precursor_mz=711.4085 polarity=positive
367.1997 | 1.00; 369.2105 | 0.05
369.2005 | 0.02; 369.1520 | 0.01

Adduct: [2M+Na]+
Formula: C20H28N2O3
Fragments: 367.1997 C20H28N2NaO3+
Instrument: Bruker timsTOF Pro 2
Collision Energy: 20 eV
Ccs: 269.8
